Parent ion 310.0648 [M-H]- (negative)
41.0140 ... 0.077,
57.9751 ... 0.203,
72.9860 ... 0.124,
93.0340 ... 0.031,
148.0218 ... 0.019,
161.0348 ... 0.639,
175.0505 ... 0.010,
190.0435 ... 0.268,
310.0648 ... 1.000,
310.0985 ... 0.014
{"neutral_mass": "311.0728", "candidate_formulas": "C16H13N3O2S (-2.5 ppm), C9H18F4NO2PS (-3.6 ppm), C16H10F5N (-4.1 ppm); 31 CHNOPSFCl formulas within 5 ppm", "formula": "C16H13N3O2S", "precursor_ion": "C16H12N3O2S-", "fragments": "190.0435 C9H8N3S-; 93.0340 C6H5O-", "smiles": "O=C(Nc1nnc(Cc2ccccc2)s1)c1ccccc1O", "name": "N-(5-benzyl-1,3,4-thiadiazol-2-yl)-2-hydroxybenzamide", "instrument": "Orbitrap ID-X", "collision_energy": "NCE 20/45/60 merged"}
